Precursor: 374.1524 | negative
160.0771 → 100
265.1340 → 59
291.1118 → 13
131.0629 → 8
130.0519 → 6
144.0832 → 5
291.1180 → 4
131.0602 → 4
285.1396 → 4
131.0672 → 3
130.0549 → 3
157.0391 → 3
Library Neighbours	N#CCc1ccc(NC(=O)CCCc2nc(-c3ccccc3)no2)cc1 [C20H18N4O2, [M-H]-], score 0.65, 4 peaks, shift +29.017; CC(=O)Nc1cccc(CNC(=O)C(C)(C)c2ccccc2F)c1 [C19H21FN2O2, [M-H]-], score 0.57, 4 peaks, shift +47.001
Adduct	[M+HCOO]-
Formula	C18H20FN3O2
Fragments	291.1118 C18H15N2O2-; 285.1396 C17H18FN2O-; 265.1340 C17H17N2O-; 160.0771 C10H10NO-; 131.0602 C8H7N2-
Groups	amide, urea, benzene ring, aryl fluoride
Smiles	CC(C)(C(=O)NCc1cccc(NC(N)=O)c1)c1ccccc1F
Instrument	Bruker timsTOF Pro 2
Collision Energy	40 eV
Ccs	185.1
